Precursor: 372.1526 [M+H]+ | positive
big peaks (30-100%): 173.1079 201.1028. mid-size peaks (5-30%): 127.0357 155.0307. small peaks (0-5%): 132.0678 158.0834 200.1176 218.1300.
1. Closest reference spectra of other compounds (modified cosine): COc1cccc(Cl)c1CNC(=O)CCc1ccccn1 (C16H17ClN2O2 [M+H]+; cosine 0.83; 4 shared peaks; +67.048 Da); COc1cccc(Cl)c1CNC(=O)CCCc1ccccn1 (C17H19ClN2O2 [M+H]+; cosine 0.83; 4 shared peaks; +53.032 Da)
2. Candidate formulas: C20H19F2N3O2 (+2.1 ppm), C13H27FN3O4PS (+2.5 ppm), C13H22N7O4P (-4.8 ppm), C15H28ClFNO4P (+6.7 ppm), C25H19F2N (-8.7 ppm); 82 CHNOPSFCl formulas within 10 ppm
3. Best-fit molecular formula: C20H19F2N3O2
4. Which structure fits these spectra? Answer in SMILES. CC(C)(Cc1nc2ccccc2[nH]1)C(=O)NC1COc2cc(F)cc(F)c21
5. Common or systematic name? 3-(1H-1,3-benzodiazol-2-yl)-N-(4,6-difluoro-2,3-dihydro-1-benzofuran-3-yl)-2,2-dimethylpropanamide
6. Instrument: Bruker timsTOF Pro 2
7. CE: 40 eV
8. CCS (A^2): 188.8
